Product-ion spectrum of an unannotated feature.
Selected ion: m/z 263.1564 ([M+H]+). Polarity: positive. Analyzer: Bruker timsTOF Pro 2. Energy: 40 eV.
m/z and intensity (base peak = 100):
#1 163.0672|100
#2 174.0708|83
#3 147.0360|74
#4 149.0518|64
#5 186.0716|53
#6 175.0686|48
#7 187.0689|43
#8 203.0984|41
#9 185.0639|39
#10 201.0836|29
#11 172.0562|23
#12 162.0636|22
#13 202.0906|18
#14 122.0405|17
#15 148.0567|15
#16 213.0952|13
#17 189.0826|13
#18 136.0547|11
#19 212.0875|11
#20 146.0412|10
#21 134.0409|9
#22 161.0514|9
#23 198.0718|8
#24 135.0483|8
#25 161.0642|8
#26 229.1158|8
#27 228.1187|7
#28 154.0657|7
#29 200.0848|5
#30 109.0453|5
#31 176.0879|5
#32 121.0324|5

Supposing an [M+H]+ ion, M works out to 263.1564 - 1.0073 = 262.1491 Da.
Q: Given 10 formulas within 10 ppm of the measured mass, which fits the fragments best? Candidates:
C12H20F2N2O2 -0.6 ppm, 7%
C13H24FO2P -2.6 ppm, 12%
C14H24ClFO -3.2 ppm, 6%
C15H19FN2O +3.7 ppm, 60%
C8H16F2N8 +9.6 ppm, 53%
C15H19FN2O accounts for the largest share of fragment intensity and is selected (+3.7 ppm, RDBE 7).
The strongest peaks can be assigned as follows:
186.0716 C12H9FN+, loss of C3H11NO
174.0708 C11H9FN+, loss of C4H11NO
163.0672 C9H8FN2+, loss of C6H12O
149.0518 C8H6FN2+, loss of C7H14O
147.0360 C8H4FN2+, loss of C7H16O
So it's CC(C)C1(CO)CCN(c2ccc(F)cc2C#N)C1, which fits C15H19FN2O.
